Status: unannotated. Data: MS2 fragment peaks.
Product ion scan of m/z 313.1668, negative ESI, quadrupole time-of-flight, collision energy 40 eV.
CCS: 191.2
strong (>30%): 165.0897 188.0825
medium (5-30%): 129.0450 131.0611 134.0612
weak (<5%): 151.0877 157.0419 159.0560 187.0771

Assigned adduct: [M-H]-. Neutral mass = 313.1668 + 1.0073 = 314.1741 Da.
formula_candidates=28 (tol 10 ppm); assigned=C17H22N4O2; error=-0.6 ppm; rdbe=9
Which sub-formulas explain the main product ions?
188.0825 C10H10N3O-, loss of C7H11NO
159.0560 C9H7N2O-, loss of C8H14N2O
151.0877 C8H11N2O-, loss of C9H10N2O
134.0612 C8H8NO-, loss of C9H13N3O
131.0611 C8H7N2-, loss of C9H14N2O2
129.0450 C8H5N2-, loss of C9H16N2O2
Fragment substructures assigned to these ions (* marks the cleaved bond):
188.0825 *Cc1nnc(NCc2ccc(*)cc2)o1
151.0877 *c1nnc(CC2CCCC2)o1
134.0612 *c1ccc(C(=O)NC)cc1
Compound: 4-({[5-(cyclopentylmethyl)-1,3,4-oxadiazol-2-yl]amino}methyl)-N-methylbenzamide. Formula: C17H22N4O2. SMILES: CNC(=O)c1ccc(CNc2nnc(CC3CCCC3)o2)cc1.
